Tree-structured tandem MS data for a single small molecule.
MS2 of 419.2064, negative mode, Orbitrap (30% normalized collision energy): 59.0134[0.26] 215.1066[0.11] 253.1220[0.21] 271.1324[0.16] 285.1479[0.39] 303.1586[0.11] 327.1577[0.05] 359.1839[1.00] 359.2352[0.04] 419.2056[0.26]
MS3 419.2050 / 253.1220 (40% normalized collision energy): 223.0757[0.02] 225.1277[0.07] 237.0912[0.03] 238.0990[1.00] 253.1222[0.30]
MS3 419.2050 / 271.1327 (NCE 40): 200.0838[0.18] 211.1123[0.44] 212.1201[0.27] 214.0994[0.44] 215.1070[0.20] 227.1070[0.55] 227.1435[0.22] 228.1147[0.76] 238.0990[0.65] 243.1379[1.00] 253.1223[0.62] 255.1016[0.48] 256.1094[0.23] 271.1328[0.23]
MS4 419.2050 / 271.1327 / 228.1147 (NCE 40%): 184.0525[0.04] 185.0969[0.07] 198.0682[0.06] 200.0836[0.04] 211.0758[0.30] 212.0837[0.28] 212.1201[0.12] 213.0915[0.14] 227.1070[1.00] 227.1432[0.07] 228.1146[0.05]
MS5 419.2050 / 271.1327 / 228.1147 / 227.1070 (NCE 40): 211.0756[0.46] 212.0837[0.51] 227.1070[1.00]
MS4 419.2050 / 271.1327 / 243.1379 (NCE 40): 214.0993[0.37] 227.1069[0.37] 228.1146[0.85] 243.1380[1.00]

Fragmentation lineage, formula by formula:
C23H31O7-, minus C6H14O5 gives C17H17O2-
C23H31O7-, minus C6H12O4 gives C17H19O3-, minus C2H3O gives C15H16O2-, minus H gives C15H15O2-
C23H31O7-, minus C6H12O4 gives C17H19O3-, minus CO gives C16H19O2-
Ion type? [M-H]-
So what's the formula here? C23H32O7
Best-matching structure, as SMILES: COC(=O)C1(C)CCC(O)C2(C)c3c(O)cc(C(C)C)cc3C(O)C(OC(C)=O)C12
